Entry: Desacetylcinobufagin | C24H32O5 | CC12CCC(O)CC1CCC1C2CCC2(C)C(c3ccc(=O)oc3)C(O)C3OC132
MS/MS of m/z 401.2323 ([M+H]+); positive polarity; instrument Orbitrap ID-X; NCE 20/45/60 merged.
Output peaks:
major: 401.2323 [C24H33O5+]. moderate: 79.0539 [C6H7+]; 81.0695 [C6H9+]; 91.0539 [C7H7+]; 93.0695 [C7H9+]; 95.0852 [C7H11+]; 105.0695 [C8H9+]; 107.0852 [C8H11+]; 119.0852 [C9H11+]; 121.0280 [C7H5O2+]; 131.0852 [C10H11+]; 159.1165 [C12H15+].
